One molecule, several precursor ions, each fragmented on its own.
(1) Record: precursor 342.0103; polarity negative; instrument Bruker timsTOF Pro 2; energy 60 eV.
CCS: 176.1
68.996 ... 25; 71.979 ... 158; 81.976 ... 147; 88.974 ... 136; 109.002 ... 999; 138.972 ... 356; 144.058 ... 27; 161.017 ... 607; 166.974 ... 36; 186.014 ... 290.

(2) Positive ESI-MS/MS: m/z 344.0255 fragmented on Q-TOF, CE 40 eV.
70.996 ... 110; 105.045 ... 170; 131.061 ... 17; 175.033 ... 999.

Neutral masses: 343.0176 from 342.0103 as [M-H]-, 343.0182 from 344.0255 as [M+H]+.
1. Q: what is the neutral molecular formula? C12H8F3N5S2
2. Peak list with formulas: from the [M-H]- precursor, 161.017 C8H5N2S-; 81.976 C3NS-
3. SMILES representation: FC(F)(F)c1nnc(NCc2csc(-c3ccccn3)n2)s1
